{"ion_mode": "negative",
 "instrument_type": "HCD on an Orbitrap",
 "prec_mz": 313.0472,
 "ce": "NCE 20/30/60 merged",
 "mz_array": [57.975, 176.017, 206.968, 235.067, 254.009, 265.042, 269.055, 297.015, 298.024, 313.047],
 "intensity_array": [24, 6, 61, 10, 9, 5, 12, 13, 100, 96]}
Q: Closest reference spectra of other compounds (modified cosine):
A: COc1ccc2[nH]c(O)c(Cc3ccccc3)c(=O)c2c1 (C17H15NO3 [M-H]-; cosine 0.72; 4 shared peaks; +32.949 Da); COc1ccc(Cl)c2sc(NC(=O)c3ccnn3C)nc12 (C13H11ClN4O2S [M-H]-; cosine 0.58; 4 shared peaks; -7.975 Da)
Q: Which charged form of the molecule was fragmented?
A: [M-H]-
Q: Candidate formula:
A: C16H14N2OS2
Q: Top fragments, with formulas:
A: 298.024 C15H10N2OS2-; 297.015 C15H9N2OS2-; 206.968 C8H3N2OS2-
Q: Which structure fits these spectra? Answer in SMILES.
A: CSc1nc2ccc(NC(=O)c3ccccc3C)cc2s1
